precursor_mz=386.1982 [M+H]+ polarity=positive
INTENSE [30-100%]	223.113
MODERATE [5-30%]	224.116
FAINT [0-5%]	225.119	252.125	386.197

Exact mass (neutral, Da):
385.1903
From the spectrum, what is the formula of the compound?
C23H23N5O
Count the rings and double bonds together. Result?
15
Candidate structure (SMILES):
CCn1cnc2c(NC(c3ccccc3)c3ccc4c(c3)CCCO4)ncnc21
Which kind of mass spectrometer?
Bruker timsTOF Pro 2
Which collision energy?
20 eV
Collision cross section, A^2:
199.7
